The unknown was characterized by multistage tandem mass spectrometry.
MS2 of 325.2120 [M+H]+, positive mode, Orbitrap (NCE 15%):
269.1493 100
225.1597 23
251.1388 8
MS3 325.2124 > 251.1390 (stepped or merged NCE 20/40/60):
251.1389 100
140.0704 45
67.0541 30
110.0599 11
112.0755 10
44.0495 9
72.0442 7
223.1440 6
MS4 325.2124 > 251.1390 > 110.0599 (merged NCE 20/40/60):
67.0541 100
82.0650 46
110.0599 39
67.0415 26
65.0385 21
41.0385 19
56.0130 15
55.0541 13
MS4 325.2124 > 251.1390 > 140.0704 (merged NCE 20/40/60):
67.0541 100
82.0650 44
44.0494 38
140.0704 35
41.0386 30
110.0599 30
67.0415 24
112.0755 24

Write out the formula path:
C17H29N2O4+ -(C4H10O)-> C13H19N2O3+ -(C7H11NO2)-> C6H8NO+
C17H29N2O4+ -(C4H10O)-> C13H19N2O3+ -(C6H9NO)-> C7H10NO2+
1. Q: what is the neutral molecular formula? C17H28N2O4
2. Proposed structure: CC(C)(C)OC(=O)N1CCCC(C(=O)N2CC3COCC3C2)C1
